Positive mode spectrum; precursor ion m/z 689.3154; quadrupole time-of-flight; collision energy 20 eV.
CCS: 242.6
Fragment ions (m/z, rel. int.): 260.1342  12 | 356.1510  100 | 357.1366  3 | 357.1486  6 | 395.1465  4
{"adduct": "[2M+Na]+", "neutral_mass": "333.1623", "formula": "C16H23N5OS"}
